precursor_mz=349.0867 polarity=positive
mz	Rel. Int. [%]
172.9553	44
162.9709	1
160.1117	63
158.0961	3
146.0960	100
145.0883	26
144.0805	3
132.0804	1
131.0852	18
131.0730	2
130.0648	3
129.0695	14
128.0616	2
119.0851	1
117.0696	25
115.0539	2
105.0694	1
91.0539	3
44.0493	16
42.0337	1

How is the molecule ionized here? [M+H]+
Theoretical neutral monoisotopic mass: 348.0796
Which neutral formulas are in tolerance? C12H23F2O3PS2 (0.0 ppm), C18H18Cl2N2O (-0.6 ppm), C13H15ClF2N4O3 (-1.9 ppm); 56 CHNOPSFCl formulas within 5 ppm
From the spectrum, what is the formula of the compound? C18H18Cl2N2O
Label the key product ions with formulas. 172.9553 C7H3Cl2O+; 160.1117 C11H14N+; 146.0960 C10H12N+
What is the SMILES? CN1CCc2ccccc2C1CNC(=O)c1ccc(Cl)c(Cl)c1
Chemical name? BPR1M97
MS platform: Orbitrap ID-X
Collision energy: NCE 60
